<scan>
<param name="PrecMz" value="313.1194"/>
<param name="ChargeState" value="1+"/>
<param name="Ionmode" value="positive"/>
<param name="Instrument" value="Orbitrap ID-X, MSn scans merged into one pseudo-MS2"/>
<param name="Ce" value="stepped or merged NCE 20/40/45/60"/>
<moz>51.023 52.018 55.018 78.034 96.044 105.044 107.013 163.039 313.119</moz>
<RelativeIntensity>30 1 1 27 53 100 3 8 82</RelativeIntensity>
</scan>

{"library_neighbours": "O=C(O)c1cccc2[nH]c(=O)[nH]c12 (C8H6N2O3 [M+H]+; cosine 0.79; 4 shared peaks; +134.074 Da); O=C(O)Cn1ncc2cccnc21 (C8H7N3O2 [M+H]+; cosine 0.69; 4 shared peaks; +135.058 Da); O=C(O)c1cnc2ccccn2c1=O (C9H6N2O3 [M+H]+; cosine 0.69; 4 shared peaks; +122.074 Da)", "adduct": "[M+H]+", "formula": "C18H12N6", "class": "Pyridines and derivatives", "smiles": "c1ccc(-c2nc(-c3ccccn3)nc(-c3ccccn3)n2)nc1"}
